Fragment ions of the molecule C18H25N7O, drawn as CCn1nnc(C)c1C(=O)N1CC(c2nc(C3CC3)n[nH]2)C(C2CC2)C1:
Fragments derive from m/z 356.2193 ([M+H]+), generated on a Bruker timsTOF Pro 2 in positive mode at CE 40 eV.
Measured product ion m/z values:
m/z = 188.119, i = 100
m/z = 82.030, i = 99
m/z = 217.146, i = 89
m/z = 110.060, i = 73
m/z = 190.135, i = 66
m/z = 202.134, i = 65
m/z = 110.072, i = 51
m/z = 84.045, i = 51
m/z = 174.102, i = 48
m/z = 138.067, i = 48
m/z = 136.088, i = 45
m/z = 175.100, i = 40
m/z = 216.116, i = 30
m/z = 200.119, i = 27
m/z = 108.081, i = 27
m/z = 245.141, i = 26
m/z = 148.088, i = 24
m/z = 160.088, i = 24
m/z = 123.080, i = 23
m/z = 122.073, i = 22
CCS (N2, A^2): 190.8
